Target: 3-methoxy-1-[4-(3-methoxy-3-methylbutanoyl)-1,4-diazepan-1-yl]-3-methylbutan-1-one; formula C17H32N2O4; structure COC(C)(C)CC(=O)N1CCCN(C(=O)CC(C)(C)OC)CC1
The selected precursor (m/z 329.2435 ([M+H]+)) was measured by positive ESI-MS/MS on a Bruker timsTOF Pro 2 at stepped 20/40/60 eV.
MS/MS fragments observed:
++ 5-30%	99.0561, 99.0924, 101.1081, 297.2180
+++ 30-100%	83.0500, 127.0872, 183.1499, 265.1919
